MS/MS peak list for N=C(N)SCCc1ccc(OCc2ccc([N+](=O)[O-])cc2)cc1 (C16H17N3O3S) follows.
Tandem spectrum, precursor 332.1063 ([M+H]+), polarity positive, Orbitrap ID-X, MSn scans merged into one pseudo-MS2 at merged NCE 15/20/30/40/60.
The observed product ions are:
52.0308 12
78.0463 98 C6H6+
89.0385 5 C7H5+
106.0412 47 C7H6O+
107.0491 6 C7H7O+
136.0393 100 C7H6NO2+
256.0972 71 C15H14NO3+
332.1074 14 C16H18N3O3S+
